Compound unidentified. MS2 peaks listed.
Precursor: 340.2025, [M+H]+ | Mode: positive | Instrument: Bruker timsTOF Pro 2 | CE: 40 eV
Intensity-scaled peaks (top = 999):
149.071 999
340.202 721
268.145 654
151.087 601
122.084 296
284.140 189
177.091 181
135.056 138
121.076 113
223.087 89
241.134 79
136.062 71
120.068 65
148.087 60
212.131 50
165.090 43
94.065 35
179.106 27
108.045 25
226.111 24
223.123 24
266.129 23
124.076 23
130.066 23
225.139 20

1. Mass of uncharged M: 339.1947
2. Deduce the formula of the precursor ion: C20H26N3O2+
3. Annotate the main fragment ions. 268.145 C16H18N3O+; 151.087 C8H11N2O+; 149.071 C8H9N2O+
4. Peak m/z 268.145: C16H18N3O+
5. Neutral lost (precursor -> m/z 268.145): C4H8O
6. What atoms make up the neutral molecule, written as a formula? C20H25N3O2
7. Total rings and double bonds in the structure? 10
8. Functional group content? amide; aniline nitrogen; benzene ring; pyridine; morpholine
9. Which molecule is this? 5-(5,5-dimethyl-2-phenylmorpholine-4-carbonyl)-N,N-dimethylpyridin-2-amine
10. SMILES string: c1ccccc1C1CN(C(=O)c2ccc(N(C)C)nc2)C(C)(C)CO1
